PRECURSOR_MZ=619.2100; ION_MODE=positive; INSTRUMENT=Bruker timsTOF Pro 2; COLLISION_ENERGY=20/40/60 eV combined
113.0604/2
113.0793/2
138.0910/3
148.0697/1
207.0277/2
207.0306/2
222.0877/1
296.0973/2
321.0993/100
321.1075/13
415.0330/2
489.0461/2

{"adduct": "[2M+Na]+", "formula": "C12H18N4O3S", "fragments": "321.0993 C12H18N4NaO3S+", "smiles": "Cn1cc(S(=O)(=O)NC2CCC(=O)NC23CCC3)cn1", "name": "1-methyl-N-{6-oxo-5-azaspiro[3.5]nonan-9-yl}-1H-pyrazole-4-sulfonamide"}
